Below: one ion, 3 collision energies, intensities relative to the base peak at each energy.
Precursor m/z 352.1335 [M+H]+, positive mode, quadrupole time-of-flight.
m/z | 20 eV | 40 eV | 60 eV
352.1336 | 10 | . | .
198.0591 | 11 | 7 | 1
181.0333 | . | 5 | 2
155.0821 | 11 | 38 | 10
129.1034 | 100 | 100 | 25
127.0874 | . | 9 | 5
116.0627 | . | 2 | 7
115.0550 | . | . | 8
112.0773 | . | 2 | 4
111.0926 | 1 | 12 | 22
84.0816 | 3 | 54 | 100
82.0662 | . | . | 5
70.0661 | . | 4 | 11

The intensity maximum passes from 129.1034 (C6H13N2O+) at low energy to 84.0816 (C5H10N+) at high energy.
FORMULA	C16H21N3O4S
NAME	3-[(1,1-dioxo-2,3-dihydro-1lambda6-benzothiophen-3-yl)methyl]-1-(1-methyl-2-oxopiperidin-3-yl)urea
SMILES	CN1CCCC(NC(=O)NCC2CS(=O)(=O)c3ccccc32)C1=O
